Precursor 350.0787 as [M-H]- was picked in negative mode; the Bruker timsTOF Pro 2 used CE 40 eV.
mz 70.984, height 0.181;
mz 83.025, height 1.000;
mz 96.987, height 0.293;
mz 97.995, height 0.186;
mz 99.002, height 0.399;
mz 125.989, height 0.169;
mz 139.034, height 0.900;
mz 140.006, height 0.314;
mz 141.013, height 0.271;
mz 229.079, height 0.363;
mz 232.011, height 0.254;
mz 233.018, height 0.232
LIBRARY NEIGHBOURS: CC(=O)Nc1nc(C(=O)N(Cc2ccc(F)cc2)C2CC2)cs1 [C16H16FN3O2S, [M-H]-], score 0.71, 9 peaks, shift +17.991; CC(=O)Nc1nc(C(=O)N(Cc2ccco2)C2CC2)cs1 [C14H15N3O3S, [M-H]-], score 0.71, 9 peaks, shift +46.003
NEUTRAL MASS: 351.0853
FORMULA: C16H15F2N3O2S
FRAGMENTS: 232.011 C11H5FN2OS-; 141.013 C5H5N2OS-; 139.034 C6H7N2S-; 125.989 C4H2N2OS-; 99.002 C3H3N2S-; 96.987 C3HN2S-
SMILES: CC(=O)Nc1nc(C(=O)N(Cc2ccc(F)cc2F)C2CC2)cs1
